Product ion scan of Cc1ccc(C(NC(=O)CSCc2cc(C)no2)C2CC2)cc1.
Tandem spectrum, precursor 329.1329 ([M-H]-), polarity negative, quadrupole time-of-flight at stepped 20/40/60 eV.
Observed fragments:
101.0071 100
202.1227 72 C13H16NO-
242.1183 53
329.1334 38 C18H21N2O2S-
295.1437 11
108.0463 7 C6H6NO-
232.0806 7 C13H14NOS-
134.0243 4
186.0928 4 C12H12NO-
73.0121 3 C3H5S-
296.1542 3
186.0955 3
232.0776 3
116.0516 2 C8H6N-
CCS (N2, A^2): 182.2
